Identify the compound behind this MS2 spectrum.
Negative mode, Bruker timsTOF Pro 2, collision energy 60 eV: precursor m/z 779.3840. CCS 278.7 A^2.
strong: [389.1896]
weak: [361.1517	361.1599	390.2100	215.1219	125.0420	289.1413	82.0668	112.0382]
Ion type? [2M-H]-
Give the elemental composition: C21H27FN2O4
What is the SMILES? O=C(O)C1CCC(C(=O)N2CCC(OCc3ccc(F)cc3)CC2)N1C1CC1
